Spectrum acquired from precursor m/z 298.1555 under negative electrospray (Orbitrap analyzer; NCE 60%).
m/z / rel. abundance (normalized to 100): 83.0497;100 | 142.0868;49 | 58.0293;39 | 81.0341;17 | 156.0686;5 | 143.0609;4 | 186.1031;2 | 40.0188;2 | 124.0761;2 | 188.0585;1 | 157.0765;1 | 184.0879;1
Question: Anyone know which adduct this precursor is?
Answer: [M-H]-
Question: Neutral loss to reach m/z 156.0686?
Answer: C7H12NO2
Question: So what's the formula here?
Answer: C17H21N3O2
Question: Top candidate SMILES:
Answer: CN(Cc1cc(-c2ccccc2)n[nH]1)C(=O)C1(O)CCCC1
